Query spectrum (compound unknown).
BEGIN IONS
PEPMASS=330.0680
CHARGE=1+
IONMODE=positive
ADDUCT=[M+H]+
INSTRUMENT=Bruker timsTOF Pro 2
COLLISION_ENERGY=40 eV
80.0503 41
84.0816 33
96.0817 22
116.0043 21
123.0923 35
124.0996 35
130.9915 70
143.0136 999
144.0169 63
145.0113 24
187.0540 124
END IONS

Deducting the [M+H]+ adduct from the precursor gives 330.0680 - 1.0073 = 329.0607 Da.
Of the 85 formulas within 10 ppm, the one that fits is C13H16ClN3O3S (+1.9 ppm, RDBE 7).
Annotated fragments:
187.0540 C7H11N2O2S+, loss of C6H6ClNO
130.9915 C3H3N2O2S+, loss of C10H14ClNO
124.0996 C7H12N2+, loss of C6H5ClNO3S
123.0923 C7H11N2+, loss of C6H6ClNO3S
80.0503 C5H6N+, loss of C8H11ClN2O3S
Product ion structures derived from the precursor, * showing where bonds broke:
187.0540 *S(=O)(=O)c1cn(CC(C)C)cn1
130.9915 *n1cnc(S(*)(=O)=O)c1
124.0996 *c1cn(CC(C)C)cn1
123.0923 *c1cn(CC(C)C)cn1
Compound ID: N-(2-chloro-5-hydroxyphenyl)-1-(2-methylpropyl)-1H-imidazole-4-sulfonamide; molecular formula C13H16ClN3O3S; SMILES CC(C)Cn1cnc(S(=O)(=O)Nc2cc(O)ccc2Cl)c1
